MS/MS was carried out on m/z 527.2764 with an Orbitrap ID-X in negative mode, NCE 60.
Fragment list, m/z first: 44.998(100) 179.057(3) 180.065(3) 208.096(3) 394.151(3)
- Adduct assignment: [M+HCOO]-
- exact_mass_neutral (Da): 482.2781
- Formula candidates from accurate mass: C28H38N2O5 (+0.3 ppm), C20H39F5N2O5 (+0.6 ppm), C20H42N4O7S (+1.6 ppm), C18H40Cl2N10O (+3.8 ppm), C26H35FN6O2 (-4.9 ppm); 56 CHNOPSFCl formulas within 5 ppm
- Give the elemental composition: C28H38N2O5
- Top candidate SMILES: CCOc1cc(CNC(=O)C2CCCN(C(=O)c3cc(C)cc(C)c3)C2)cc(OCC)c1OCC
